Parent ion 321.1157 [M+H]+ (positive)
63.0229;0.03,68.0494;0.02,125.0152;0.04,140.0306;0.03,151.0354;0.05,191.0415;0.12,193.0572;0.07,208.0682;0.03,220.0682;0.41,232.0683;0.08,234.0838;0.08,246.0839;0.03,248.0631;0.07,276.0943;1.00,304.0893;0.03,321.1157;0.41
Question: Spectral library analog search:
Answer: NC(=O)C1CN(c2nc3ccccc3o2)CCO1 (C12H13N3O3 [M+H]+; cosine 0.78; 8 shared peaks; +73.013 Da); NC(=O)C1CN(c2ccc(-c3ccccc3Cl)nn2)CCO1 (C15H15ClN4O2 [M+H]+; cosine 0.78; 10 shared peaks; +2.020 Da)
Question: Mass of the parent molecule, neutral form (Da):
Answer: 320.1085
Question: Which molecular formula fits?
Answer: C15H14F2N4O2
Question: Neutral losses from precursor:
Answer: H3N (ammonia) to 304.0893; CH3NO (formamide (or NH3 + CO)) to 276.0943
Question: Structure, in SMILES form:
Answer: NC(=O)C1CN(c2ccc(-c3c(F)cccc3F)nn2)CCO1
Question: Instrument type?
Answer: Orbitrap ID-X, MSn scans merged into one pseudo-MS2
Question: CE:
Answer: merged NCE 20/30/40/60
